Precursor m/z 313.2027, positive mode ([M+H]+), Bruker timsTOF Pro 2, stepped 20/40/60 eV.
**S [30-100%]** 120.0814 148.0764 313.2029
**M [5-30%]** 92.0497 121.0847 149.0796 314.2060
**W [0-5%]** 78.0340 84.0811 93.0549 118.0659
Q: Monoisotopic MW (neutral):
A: 312.1950
Q: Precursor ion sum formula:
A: C18H25N4O+
Q: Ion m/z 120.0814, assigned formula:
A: C8H10N+
Q: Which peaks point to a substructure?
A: 84.0811 = tetrahydropyridinium (piperidine type)
Q: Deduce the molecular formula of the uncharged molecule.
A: C18H24N4O
Q: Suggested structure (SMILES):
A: Cc1nccn1C1CCCN(C(=O)CCCc2ccccn2)C1
